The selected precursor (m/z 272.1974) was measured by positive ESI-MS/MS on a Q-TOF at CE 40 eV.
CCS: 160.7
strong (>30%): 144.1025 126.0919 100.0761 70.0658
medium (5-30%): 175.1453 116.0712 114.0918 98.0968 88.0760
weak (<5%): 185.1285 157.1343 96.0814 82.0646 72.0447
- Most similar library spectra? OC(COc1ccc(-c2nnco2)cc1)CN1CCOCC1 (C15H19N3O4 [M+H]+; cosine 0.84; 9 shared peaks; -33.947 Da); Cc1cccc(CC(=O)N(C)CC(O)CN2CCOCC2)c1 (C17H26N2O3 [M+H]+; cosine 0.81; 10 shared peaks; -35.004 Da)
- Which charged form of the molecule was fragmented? [M+H]+
- Monoisotopic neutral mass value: 271.1896
- Formula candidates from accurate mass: C13H25N3O3 (+2.0 ppm), C11H22FN7 (-7.2 ppm), C13H25F4N (-8.1 ppm)
- What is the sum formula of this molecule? C13H25N3O3
- Single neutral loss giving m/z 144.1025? C6H12N2O
- What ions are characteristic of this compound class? 100.0761 = methylene-morpholinium; 70.0658 = pyrrolinium (proline/pyrrolidine immonium)
- What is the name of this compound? N-[2-hydroxy-3-(morpholin-4-yl)propyl]-N-methylpyrrolidine-2-carboxamide
- SMILES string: CN(CC(O)CN1CCOCC1)C(=O)C1CCCN1
